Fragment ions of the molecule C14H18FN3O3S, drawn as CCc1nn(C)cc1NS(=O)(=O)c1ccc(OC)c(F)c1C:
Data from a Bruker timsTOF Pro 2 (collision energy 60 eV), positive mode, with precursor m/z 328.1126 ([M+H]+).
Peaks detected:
124.0873 : 100 (C6H10N3+)
110.0714 : 67 (C5H8N3+)
84.0684 : 51
69.0448 : 41
93.0452 : 33 (C5H5N2+)
70.0525 : 33
109.0637 : 27
80.0496 : 23 (C5H6N+)
107.0608 : 23 (C6H7N2+)
83.0606 : 20 (C4H7N2+)
109.0453 : 6 (C7H6F+)
97.0764 : 6 (C5H9N2+)
96.0367 : 5 (C6H5F+)
83.0294 : 3
95.0605 : 2 (C5H7N2+)
82.0523 : 2 (C4H6N2+)
